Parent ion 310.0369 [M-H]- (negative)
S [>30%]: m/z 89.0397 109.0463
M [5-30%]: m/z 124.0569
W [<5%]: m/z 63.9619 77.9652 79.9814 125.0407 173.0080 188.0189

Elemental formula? C11H12F3NO4S
Deduced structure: Cc1ccc(S(=O)(=O)NC(CC(F)F)C(=O)O)cc1F
What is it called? 4,4-difluoro-2-(3-fluoro-4-methylbenzenesulfonamido)butanoic acid
MS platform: Bruker timsTOF Pro 2
Collision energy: 60 eV
CCS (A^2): 160.8
